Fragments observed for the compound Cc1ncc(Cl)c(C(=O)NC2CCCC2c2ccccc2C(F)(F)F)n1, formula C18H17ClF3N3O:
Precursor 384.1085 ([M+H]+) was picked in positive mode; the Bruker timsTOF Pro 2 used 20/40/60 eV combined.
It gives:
BIG PEAKS, 30-100%: 127.006,159.042,344.097
MID-SIZE PEAKS, 5-30%: 99.996,153.070,155.001,172.028,384.109
